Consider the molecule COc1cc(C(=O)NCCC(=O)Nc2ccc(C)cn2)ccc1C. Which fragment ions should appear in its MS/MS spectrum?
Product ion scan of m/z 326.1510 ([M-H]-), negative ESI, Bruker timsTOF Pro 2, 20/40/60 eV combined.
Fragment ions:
107.0615: 100% "C6H7N2-" / 149.0715: 5% "C8H9N2O-" / 161.0720: 70% "C9H9N2O-" / 164.0717: 56% "C9H10NO2-" / 326.1518: 39% "C18H20N3O3-"
CCS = 182.6
